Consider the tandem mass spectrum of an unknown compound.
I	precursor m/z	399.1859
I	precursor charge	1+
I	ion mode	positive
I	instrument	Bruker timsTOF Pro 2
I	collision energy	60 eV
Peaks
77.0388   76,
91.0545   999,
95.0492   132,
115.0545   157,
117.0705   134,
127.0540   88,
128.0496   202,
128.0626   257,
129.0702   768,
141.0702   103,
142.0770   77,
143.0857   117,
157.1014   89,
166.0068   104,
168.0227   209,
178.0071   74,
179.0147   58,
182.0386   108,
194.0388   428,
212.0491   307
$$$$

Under [M+H]+, neutral M equals 399.1859 - 1.0073 = 398.1786 Da.
Candidate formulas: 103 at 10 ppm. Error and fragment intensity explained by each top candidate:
C18H27FN4O3S -0.4 ppm, 100%
C21H26N4O2S +2.5 ppm, 98%
C13H22N10O5 +2.9 ppm, 86%
C20H28ClFN2O3 +3.5 ppm, 98%
C19H28FN2O4P +3.9 ppm, 89%
Fragment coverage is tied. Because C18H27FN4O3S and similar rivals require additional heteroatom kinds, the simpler C21H26N4O2S is chosen (+2.5 ppm; RDBE 11).
Major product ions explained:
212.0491 C8H10N3O2S+, loss of C13H17N
194.0388 C8H8N3OS+, loss of C13H19NO
168.0227 C6H6N3OS+, loss of C15H21NO
129.0702 C10H9+, loss of C11H18N4O2S
128.0626 C10H8+, loss of C11H19N4O2S
128.0496 C9H6N+, loss of C12H21N3O2S
91.0545 C7H7+, loss of C14H20N4O2S; benzyl/tropylium
The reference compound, O=C(Nc1nnc(C2CCOCC2)s1)N1CC(c2ccccc2)C2(CCC2)C1, has the formula C21H26N4O2S.
